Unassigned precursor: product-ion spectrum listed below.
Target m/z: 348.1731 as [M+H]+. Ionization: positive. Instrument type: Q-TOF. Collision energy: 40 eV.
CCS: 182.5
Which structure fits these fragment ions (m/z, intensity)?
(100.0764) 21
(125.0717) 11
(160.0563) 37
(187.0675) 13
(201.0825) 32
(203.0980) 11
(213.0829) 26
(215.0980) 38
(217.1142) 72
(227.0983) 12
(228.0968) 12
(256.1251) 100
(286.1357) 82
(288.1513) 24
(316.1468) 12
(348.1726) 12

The [M+H]+ assignment implies a neutral mass of 348.1731 - 1.0073 = 347.1658 Da.
Filtering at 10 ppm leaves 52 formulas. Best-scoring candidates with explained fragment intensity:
C19H26NO3P +2.3 ppm, 90%
C16H19F2N7 -3.4 ppm, 93%
C9H24F2N7O3P +3.4 ppm, 98%
C18H22FN3O3 +3.8 ppm, 100%
C18H22FN3O3 (+3.8 ppm, RDBE 9) gives the best fit to the product ions.
Identify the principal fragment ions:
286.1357 C16H17FN3O+, loss of C2H6O2
256.1251 C15H15FN3+, loss of C3H8O3
217.1142 C13H14FN2+, loss of C5H9NO3
215.0980 C13H12FN2+, loss of C5H11NO3
213.0829 C13H10FN2+, loss of C5H13NO3
201.0825 C12H10FN2+, loss of C6H13NO3
160.0563 C10H7FN+, loss of C8H16N2O3
Cleavage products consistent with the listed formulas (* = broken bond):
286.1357 *CCN1CCN(c2cc(C*)nc3ccc(F)cc23)CC1=O
160.0563 *Cc1cc(*)c2cc(F)ccc2n1
The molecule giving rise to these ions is COCCN1CCN(c2cc(COC)nc3ccc(F)cc23)CC1=O (C18H22FN3O3).
